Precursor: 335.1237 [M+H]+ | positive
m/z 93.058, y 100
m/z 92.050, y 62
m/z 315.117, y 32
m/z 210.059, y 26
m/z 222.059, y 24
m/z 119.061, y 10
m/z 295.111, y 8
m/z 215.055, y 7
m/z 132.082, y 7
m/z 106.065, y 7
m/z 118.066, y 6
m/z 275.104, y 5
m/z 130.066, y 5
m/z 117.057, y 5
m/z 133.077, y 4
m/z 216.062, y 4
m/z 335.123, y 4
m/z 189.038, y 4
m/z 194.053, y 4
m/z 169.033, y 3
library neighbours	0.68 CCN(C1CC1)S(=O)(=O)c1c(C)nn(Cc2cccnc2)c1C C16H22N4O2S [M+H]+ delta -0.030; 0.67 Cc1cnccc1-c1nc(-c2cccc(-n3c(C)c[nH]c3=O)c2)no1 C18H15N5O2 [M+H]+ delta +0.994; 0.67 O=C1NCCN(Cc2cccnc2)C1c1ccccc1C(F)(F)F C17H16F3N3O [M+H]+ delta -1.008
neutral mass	334.1154
formula	C15H13F3N6
fragments	315.117 C15H13F2N6+; 295.111 C15H12FN6+; 222.059 C9H6F2N5+; 210.059 C8H6F2N5+; 132.082 C9H10N+; 119.061 C7H7N2+; 118.066 C8H8N+; 92.050 C6H6N+
groups	pyridine; trifluoromethyl
smiles	FC(F)(F)c1nnc2ccc(N(Cc3cccnc3)C3CC3)nn12
instrument	Bruker timsTOF Pro 2
collision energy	40 eV
ccs	173.0
